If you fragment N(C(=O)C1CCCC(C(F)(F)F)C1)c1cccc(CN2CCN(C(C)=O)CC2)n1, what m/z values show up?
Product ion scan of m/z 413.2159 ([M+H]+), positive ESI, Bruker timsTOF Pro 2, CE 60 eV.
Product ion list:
ion 70.0656: 128 [C4H8N+]; ion 80.0497: 371 [C5H6N+]; ion 84.0682: 181 [C4H8N2+]; ion 92.0495: 156 [C6H6N+]; ion 95.0608: 272 [C5H7N2+]; ion 99.0922: 252 [C5H11N2+]; ion 107.0609: 999 [C6H7N2+]; ion 109.0454: 183; ion 109.0765: 237 [C6H9N2+]; ion 111.0610: 492 [C7H8F+]; ion 112.0760: 316 [C6H10NO+]; ion 129.0516: 128; ion 131.0673: 922 [C7H9F2+]; ion 149.0574: 118 [C7H8F3+]; ion 150.1032: 422; ion 151.0732: 333 [C7H10F3+]; ion 177.0528: 115 [C8H8F3O+]; ion 193.1455: 437; ion 257.1257: 136 [C13H16F3N2+]; ion 285.1218: 132 [C14H16F3N2O+]
Collision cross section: 198.8
